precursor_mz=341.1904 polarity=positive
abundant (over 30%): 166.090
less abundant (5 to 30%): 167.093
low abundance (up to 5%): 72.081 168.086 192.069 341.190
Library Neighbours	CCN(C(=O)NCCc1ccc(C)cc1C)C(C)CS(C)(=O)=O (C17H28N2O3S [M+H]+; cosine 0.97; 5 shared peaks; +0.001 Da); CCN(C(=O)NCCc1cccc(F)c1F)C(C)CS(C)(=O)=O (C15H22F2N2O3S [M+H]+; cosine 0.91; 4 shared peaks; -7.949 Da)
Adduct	[M+H]+
Neutral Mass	340.1821
Candidate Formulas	C17H28N2O3S (+3.1 ppm), C16H30ClFO4 (+4.3 ppm), C12H29ClN6OS (+5.6 ppm), C12H26F2N6OS (-7.5 ppm); 39 CHNOPSFCl formulas within 10 ppm
Formula	C17H28N2O3S
Precursor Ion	C17H29N2O3S+
Smiles	CCN(C(=O)NCC(C)(C)c1ccccc1)C(C)CS(C)(=O)=O
Instrument	Bruker timsTOF Pro 2
Collision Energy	20 eV
Ccs	176.2
